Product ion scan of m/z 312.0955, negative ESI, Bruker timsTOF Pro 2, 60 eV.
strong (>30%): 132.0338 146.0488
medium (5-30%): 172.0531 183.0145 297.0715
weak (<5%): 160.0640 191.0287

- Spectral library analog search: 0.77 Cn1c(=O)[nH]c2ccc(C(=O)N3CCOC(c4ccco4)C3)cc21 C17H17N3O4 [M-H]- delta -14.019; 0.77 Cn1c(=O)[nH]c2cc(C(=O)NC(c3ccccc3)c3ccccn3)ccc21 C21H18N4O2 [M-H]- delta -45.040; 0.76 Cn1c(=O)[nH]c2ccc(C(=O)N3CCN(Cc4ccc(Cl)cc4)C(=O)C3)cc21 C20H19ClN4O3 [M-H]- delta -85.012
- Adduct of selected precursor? [M-H]-
- Provide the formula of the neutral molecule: C14H14F3N3O2
- Looking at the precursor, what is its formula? C14H13F3N3O2-
- Main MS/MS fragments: 297.0715 C13H10F3N3O2-; 146.0488 C8H6N2O-
- Compound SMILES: Cn1c(=O)[nH]c2ccc(C(=O)N3CCC(C(F)(F)F)C3)cc21
